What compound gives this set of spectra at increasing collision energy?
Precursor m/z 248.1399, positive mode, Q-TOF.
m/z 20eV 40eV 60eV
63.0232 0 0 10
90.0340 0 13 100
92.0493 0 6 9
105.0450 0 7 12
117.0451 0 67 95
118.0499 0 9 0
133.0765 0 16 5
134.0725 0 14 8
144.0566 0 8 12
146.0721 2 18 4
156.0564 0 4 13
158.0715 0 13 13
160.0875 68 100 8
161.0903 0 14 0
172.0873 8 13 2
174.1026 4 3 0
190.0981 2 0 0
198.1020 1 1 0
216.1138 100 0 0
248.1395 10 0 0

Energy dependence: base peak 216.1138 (C12H14N3O+) at low CE -> 90.0340 (C6H4N+) at high CE.
adduct: [M+H]+
fragments: 216.1138 C12H14N3O+, 172.0873 C10H10N3+, 160.0875 C9H10N3+, 158.0715 C9H8N3+, 156.0564 C9H6N3+, 146.0721 C8H8N3+, 144.0566 C8H6N3+, 134.0725 C7H8N3+
formula: C13H17N3O2
smiles: COCC1CN(c2nc(C#N)ccc2C)CCO1
